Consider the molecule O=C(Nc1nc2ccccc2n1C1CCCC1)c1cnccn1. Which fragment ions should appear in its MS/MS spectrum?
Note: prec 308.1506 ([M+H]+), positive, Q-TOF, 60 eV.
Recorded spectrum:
**TALL, over 30%** 160.0511 [C8H6N3O+]
**MEDIUM, 5 to 30%** 132.0563 [C7H6N3+] 79.0298 [C4H3N2+] 81.0456 [C4H5N2+] 105.0454 117.0453 [C7H5N2+]
**SHORT, up to 5%** 90.0343 222.0779 [C12H8N5+] 92.0503
